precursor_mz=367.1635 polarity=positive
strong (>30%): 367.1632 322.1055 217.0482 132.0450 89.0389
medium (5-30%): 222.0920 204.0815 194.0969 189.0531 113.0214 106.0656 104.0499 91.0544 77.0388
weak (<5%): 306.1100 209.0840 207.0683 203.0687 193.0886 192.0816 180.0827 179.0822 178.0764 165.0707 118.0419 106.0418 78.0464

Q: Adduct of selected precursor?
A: [M+H]+
Q: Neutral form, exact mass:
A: 366.1555
Q: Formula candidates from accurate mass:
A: C15H27ClN2O6 (+1.3 ppm), C19H21F3N2O2 (+1.9 ppm), C18H26ClF3O2 (-3.1 ppm), C11H22F4N4O5 (+9.8 ppm); 85 CHNOPSFCl formulas within 10 ppm
Q: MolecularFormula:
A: C19H21F3N2O2
Q: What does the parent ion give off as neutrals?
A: C2H7N (dimethylamine or ethylamine) to 322.1055
Q: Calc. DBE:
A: 9
Q: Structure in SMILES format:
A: CN(C)Cc1ccccc1NC(=O)c1ccc(COCC(F)(F)F)cc1
Q: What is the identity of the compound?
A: N-{2-[(dimethylamino)methyl]phenyl}-4-[(2,2,2-trifluoroethoxy)methyl]benzamide
Q: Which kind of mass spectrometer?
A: Bruker timsTOF Pro 2
Q: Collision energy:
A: 20/40/60 eV combined
Q: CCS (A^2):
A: 190.9
